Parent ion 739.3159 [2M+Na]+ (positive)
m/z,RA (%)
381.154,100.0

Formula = C18H22N4O4
Instrument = Bruker timsTOF Pro 2
Collision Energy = 20/40/60 eV combined
Ccs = 291.6
